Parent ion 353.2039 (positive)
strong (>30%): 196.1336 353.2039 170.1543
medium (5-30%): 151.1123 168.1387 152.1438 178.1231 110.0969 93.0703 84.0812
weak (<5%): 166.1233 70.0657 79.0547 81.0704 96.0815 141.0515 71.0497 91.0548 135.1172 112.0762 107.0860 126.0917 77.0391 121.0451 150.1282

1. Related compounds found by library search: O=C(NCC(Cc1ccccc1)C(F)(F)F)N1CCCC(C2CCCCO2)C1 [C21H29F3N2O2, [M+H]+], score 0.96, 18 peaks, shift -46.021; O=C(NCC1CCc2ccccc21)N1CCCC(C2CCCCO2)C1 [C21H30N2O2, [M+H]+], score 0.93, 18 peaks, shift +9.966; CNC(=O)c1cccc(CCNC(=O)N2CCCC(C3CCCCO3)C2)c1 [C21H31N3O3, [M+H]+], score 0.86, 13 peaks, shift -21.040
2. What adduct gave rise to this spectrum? [M+H]+
3. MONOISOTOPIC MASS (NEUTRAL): 352.1962
4. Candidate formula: C19H26F2N2O2
5. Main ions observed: 196.1336 C11H18NO2+, 170.1543 C10H20NO+, 151.1123 C10H15O+
6. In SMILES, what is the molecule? c1c(F)ccc(F)c1CCNC(=O)N1CCCC(C2CCCCO2)C1
7. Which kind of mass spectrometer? Bruker timsTOF Pro 2
8. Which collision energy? stepped 20/40/60 eV
9. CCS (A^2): 175.3
